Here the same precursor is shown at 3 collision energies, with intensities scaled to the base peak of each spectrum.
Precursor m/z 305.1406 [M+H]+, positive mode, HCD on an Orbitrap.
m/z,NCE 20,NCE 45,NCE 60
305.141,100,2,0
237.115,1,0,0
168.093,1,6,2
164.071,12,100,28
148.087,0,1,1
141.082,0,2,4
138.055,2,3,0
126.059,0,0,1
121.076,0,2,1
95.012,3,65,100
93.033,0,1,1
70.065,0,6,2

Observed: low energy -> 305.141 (C15H18FN4O2+) base peak; high energy -> 95.012 (C5H3O2+) base peak.
{"formula": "C15H17FN4O2", "smiles": "CCc1ncnc(N2CCN(C(=O)c3ccco3)CC2)c1F"}
